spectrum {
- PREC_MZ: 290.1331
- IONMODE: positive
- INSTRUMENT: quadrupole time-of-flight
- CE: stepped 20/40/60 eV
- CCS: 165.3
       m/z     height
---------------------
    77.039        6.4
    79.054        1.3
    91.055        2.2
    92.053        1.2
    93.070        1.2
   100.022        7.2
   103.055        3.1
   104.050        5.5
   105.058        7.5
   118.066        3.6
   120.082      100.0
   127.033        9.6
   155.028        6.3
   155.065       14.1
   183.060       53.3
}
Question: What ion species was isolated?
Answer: [M+H]+
Question: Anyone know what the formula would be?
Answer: C15H19N3OS
Question: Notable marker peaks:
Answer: 77.039 = phenyl
Question: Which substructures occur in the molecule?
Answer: amide, aniline nitrogen, benzene ring, thiazole
Question: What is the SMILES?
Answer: CCN(C(=O)CN(C)c1ccccc1)c1nc(C)cs1
Question: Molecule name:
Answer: N-ethyl-2-[methyl(phenyl)amino]-N-(4-methyl-1,3-thiazol-2-yl)acetamide
